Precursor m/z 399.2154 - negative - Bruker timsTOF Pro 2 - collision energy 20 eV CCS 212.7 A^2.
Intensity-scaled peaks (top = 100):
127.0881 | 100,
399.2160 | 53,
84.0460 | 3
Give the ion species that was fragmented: [M-H]-
Formula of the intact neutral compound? C20H28N6O3
Which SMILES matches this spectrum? CC1CN(C(=O)Nc2ccc(N3CCN(C(=O)C4CC4)CC3)nc2)CC1C(N)=O
